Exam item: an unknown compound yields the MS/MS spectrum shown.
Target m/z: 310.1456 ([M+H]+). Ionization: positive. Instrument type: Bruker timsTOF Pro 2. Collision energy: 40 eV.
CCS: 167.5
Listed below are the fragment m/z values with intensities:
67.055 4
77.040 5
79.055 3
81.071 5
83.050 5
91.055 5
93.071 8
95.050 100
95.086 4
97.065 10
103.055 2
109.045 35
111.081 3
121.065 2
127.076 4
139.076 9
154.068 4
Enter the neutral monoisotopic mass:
309.1376
Q: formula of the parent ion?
C16H21FNO4+
How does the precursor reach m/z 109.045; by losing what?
C9H15NO4
Suggest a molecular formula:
C16H20FNO4
Can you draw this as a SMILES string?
O=C(Cc1ccccc1F)NCC(C(=O)O)C1CCOCC1
